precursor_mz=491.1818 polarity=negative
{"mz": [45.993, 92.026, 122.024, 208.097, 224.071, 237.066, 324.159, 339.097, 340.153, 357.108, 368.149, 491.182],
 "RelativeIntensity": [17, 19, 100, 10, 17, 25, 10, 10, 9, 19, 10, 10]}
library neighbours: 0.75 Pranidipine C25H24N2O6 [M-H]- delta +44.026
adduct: [M-H]-
formula: C27H28N2O7
fragments: 357.108 C18H17N2O6-, 237.066 C14H9N2O2-, 122.024 C6H4NO2-
class: Hydropyridines
name: cilnidipine
smiles: COCCOC(=O)C1=C(C)NC(C)=C(C(=O)OCC=Cc2ccccc2)C1c1cccc([N+](=O)[O-])c1
instrument: Orbitrap ID-X
collision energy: NCE 30%
